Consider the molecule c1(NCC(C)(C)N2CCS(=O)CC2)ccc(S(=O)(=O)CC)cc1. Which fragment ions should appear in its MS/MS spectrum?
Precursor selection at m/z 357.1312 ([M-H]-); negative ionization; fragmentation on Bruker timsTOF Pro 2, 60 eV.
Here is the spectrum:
- BIG PEAKS: 107.0379,155.0049 [C6H5NO2S-],100.0232 [C4H6NS-],120.0461,168.0124 [C7H6NO2S-]
- MID-SIZE PEAKS: 145.0893 [C10H11N-],208.0437 [C10H10NO2S-],160.0743
